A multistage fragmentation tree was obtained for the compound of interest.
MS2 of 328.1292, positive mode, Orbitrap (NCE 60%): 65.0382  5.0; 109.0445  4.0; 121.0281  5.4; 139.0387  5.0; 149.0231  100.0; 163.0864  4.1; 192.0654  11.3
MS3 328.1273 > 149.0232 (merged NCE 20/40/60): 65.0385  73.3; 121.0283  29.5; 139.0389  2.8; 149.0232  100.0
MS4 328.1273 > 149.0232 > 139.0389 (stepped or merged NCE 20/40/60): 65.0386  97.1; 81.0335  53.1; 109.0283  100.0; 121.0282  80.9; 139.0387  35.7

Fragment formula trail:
C17H18N3O4+ -(C9H13N3O)-> C8H5O3+
Q: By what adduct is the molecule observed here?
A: [M+H]+
Q: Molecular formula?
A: C17H17N3O4
Q: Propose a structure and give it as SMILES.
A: C(CNC(=O)c1ccc2c(c1)OCO2)n1nc(C2CC2)ccc1=O
